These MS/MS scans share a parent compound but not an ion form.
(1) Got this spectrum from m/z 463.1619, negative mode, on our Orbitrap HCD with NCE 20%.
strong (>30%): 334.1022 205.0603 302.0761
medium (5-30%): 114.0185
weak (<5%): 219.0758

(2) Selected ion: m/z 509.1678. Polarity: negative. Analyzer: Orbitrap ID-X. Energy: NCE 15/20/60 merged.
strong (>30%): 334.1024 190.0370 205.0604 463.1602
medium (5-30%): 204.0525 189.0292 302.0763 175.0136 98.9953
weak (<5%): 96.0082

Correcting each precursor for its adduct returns 464.1692 from 463.1619 as [M-H]-; 464.1696 from 509.1678 as [M+HCOO]-.
1. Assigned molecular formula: C24H24N4O6
2. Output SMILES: COC(=O)C(Cc1c[nH]c2ccccc12)NC(=O)Cn1cnc2cc(OC)c(OC)cc2c1=O
